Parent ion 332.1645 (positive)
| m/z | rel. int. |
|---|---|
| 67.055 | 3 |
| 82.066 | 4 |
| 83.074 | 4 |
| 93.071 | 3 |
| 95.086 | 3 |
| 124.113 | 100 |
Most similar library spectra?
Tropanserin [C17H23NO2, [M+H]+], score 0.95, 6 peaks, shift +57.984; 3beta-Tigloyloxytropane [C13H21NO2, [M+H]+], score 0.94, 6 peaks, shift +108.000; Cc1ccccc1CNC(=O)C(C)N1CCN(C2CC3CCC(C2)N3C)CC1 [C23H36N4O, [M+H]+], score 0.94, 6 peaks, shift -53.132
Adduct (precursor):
[M+H]+
Formula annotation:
C17H22ClN5
What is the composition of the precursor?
C17H23ClN5+
Functional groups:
secondary amine, tertiary amine, benzene ring, piperidine, pyrrolidine, aryl chloride
Deduced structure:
CN1C2CCC1CC(NCc1cnn(-c3ccc(Cl)cc3)n1)C2
Instrument:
Bruker timsTOF Pro 2
CE:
40 eV
CCS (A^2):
178.1
